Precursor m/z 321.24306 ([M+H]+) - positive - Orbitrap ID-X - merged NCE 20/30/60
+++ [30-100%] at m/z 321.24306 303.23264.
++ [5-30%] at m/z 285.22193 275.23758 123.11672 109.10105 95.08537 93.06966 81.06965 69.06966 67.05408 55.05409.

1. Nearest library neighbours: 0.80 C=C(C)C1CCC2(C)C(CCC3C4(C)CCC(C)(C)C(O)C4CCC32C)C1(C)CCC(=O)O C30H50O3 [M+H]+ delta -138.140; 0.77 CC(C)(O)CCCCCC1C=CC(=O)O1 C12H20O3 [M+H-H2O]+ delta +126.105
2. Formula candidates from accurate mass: C13H32N6OS (-0.1 ppm), C17H33FO4 (-1.6 ppm), C20H32O3 (+2.0 ppm), C18H34F2S (+2.7 ppm), C15H33ClN4O (+4.7 ppm)
3. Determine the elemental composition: C20H32O3
4. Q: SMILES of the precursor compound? CC1=C(CCC(C)CC(=O)O)C2(C)CCCC(C)(C)C2CC1=O
5. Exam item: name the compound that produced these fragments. 5-[(8aS)-2,5,5,8a-tetramethyl-3-oxo-4a,6,7,8-tetrahydro-4H-naphthalen-1-yl]-3-methylpentanoic acid
